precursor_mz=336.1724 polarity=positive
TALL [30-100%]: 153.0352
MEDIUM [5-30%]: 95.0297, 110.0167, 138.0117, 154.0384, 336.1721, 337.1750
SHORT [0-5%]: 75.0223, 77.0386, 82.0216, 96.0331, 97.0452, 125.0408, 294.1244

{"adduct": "[M+H]+", "neutral_mass": "335.1645", "candidate_formulas": "C17H22FN3O3 (+1.8 ppm), C25H21N (-6.8 ppm), C10H25N9S2 (-6.9 ppm), C15H21F4N3O (+9.1 ppm), C14H23F6NO (-9.7 ppm); 36 CHNOPSFCl formulas within 10 ppm", "formula": "C17H22FN3O3", "fragments": "153.0352 C8H6FO2+, 97.0452 C6H6F+, 95.0297 C6H4F+", "diagnostic_ions": "77.0386 = phenyl", "rdbe": "8", "name": "(3aR,7aS)-5-(5-fluoro-2-methoxybenzoyl)-1-(propan-2-yl)-octahydro-1H-imidazo[4,5-c]pyridin-2-one", "smiles": "COc1ccc(F)cc1C(=O)N1CCC2C(C1)NC(=O)N2C(C)C", "instrument": "Bruker timsTOF Pro 2", "collision_energy": "20/40/60 eV combined", "ccs": "168.9"}
